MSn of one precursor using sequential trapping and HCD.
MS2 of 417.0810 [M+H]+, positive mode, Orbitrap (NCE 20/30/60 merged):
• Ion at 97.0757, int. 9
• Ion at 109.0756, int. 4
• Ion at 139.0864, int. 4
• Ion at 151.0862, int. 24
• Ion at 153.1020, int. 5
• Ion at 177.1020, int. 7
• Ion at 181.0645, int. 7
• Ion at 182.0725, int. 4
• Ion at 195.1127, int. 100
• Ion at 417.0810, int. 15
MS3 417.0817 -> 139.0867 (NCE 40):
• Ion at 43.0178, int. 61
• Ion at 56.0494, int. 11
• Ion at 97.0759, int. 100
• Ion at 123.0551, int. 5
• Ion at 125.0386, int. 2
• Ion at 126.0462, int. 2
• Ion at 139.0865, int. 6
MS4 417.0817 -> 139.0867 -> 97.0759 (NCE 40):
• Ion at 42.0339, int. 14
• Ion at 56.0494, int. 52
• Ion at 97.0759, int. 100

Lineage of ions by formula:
C20H22BrN2O3+ -(C13H11BrO2)-> C7H11N2O+ -(C2H2O)-> C5H9N2+
{"formula": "C20H21BrN2O3", "smiles": "CC(=O)c1c(C)nn(CC(O)COc2ccc3cc(Br)ccc3c2)c1C"}
